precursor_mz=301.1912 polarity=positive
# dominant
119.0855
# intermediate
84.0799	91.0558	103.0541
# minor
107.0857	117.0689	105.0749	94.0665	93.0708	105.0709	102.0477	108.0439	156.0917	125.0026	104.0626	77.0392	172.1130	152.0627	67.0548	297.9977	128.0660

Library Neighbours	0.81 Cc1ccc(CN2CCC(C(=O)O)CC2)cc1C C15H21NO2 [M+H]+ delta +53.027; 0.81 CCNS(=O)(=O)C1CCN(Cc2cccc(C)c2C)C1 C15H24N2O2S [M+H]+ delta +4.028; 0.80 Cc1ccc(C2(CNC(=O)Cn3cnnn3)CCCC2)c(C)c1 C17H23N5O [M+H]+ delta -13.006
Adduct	[M+H-NH3]+
Candidate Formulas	C18H27N3O2 (+0.5 ppm), C11H27N9S (-1.7 ppm), C16H32NO3P (-4.8 ppm); 11 CHNOPSFCl formulas within 10 ppm
Formula	C18H27N3O2
Fragments	119.0855 C9H11+; 107.0857 C8H11+; 103.0541 C8H7+; 91.0558 C7H7+; 84.0799 C5H10N+
Smiles	Cc1ccc(CC(C)NC(=O)C2CCCN(C(N)=O)C2)c(C)c1
Instrument	Bruker timsTOF Pro 2
Collision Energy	60 eV
Ccs	167.1
